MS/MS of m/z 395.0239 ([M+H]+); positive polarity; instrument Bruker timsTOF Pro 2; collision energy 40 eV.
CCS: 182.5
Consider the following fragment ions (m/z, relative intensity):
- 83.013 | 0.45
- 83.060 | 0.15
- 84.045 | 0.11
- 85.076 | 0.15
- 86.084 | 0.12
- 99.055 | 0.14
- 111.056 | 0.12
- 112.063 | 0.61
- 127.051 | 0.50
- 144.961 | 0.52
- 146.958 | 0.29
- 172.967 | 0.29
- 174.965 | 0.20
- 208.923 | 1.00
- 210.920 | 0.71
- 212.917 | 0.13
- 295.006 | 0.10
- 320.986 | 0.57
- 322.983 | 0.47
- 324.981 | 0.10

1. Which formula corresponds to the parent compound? C14H16Cl2N2O5S
2. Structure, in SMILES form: CC(C(=O)O)C(=O)N1CCN(S(=O)(=O)c2cc(Cl)ccc2Cl)CC1
